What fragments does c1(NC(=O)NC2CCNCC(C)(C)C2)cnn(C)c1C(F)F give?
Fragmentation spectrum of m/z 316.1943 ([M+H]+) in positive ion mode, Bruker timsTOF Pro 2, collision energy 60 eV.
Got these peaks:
INTENSE, over 30%: m/z 126.1285
MODERATE, 5 to 30%: m/z 84.0811 96.0811 97.1014 98.0970 109.1015 128.0629 154.0414
FAINT, up to 5%: m/z 81.0700 82.0654 111.1044 151.0622
Collision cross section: 172.5
